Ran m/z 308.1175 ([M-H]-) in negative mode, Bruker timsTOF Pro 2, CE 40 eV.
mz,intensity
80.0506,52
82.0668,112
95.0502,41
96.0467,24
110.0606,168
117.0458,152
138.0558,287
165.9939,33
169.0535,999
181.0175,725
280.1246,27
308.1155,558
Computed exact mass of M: 309.1244
Precursor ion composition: C15H19ClN3O2-
Dominant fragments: 181.0175 C8H6ClN2O-; 169.0535 C8H10ClN2-; 138.0558 C7H8NO2-; 117.0458 C7H5N2-; 110.0606 C6H8NO-
Which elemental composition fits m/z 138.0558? C7H8NO2-
Which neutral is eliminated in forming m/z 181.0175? C7H13NO
Best-fit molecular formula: C15H20ClN3O2
Rings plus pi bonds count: 7
Contained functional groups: amide, lactam, aniline nitrogen, benzene ring, aryl chloride
Which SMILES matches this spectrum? O=C(Nc1cccc(Cl)c1N(C)C)C1CCCCC(=O)N1
